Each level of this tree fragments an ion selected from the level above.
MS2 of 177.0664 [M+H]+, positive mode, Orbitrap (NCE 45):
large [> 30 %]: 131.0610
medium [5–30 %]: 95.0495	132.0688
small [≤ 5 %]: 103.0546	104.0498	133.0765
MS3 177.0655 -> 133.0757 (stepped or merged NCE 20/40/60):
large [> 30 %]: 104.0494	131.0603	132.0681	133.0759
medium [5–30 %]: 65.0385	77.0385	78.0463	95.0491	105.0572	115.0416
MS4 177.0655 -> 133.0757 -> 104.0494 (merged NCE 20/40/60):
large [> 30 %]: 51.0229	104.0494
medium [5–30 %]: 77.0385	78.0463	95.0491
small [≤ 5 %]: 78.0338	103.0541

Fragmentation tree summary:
C9H9N2O2+ -(CO2)-> C8H9N2+ -(CH3N)-> C7H6N+
Formula: C9H8N2O2
Smiles: O=C(O)Cc1ccc2cn[nH]c2c1
Name: 2-(1H-indazol-6-yl)acetic acid
